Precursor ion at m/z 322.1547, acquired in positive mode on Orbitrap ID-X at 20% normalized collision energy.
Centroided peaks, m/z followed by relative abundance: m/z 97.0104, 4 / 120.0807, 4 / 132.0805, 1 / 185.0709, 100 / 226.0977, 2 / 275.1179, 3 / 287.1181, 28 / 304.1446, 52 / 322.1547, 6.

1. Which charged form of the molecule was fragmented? [M+H]+
2. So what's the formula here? C19H19N3O2
3. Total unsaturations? 12
4. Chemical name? 1-phenyl-2-{[3-(2-pyrimidinyloxy)benzyl]amino}ethanol
5. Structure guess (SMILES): OC(CNCc1cccc(Oc2ncccn2)c1)c1ccccc1
